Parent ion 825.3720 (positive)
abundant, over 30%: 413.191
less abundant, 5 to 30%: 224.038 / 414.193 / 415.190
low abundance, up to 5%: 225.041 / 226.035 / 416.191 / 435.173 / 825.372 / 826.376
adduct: [2M+H]+
formula: C23H28N2O3S
smiles: CCC(c1ccccc1)C1CCCN1C(=O)c1ccc(N2CCCS2(=O)=O)cc1
instrument: Bruker timsTOF Pro 2
collision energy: stepped 20/40/60 eV
ccs: 282.5
